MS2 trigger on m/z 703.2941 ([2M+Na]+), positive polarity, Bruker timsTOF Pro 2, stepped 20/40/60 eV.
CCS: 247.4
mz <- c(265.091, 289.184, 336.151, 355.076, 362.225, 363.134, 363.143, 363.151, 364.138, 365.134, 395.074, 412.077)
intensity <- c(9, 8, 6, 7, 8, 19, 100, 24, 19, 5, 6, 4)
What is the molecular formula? C18H20N4O3
Parent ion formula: C36H40N8NaO6+
Assign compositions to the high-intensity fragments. 363.143 C18H20N4NaO3+
